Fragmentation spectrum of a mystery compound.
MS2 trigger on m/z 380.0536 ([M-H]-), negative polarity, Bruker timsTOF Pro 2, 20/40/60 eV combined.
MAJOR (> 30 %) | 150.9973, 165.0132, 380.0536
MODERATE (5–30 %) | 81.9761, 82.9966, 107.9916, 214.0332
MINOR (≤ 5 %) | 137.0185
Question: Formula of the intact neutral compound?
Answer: C19H15N3O2S2
Question: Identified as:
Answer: 2-{4-oxo-3H,4H-thieno[3,2-d]pyrimidin-3-yl}-N-[phenyl(thiophen-2-yl)methyl]acetamide
Question: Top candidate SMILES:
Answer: O=C(Cn1cnc2ccsc2c1=O)NC(c1ccccc1)c1cccs1
